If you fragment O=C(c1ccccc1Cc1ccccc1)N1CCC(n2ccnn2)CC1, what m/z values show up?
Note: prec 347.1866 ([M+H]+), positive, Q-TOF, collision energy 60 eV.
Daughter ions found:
over 30% | 177.070 [C14H9+], 194.073, 165.070 [C13H9+], 152.062, 176.063 [C14H8+]
5 to 30% | 195.080 [C14H11O+], 151.055, 167.086 [C13H11+]
up to 5% | 141.071, 193.065 [C14H9O+], 128.062
Ion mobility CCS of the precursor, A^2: 179.5
